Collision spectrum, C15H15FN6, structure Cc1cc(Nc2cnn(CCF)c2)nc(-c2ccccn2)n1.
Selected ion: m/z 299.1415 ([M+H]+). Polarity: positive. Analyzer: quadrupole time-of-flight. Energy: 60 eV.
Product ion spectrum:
{<78.0348, 473>, <81.0456, 123>, <105.0454, 999>, <107.0610, 64>, <108.0562, 93>, <127.0675, 77>, <129.0452, 124>, <132.0562, 436>, <134.0715, 60>, <158.0721, 326>, <170.0721, 349>, <178.0784, 351>, <197.0828, 65>, <199.0987, 158>, <211.0983, 190>, <238.1090, 50>}
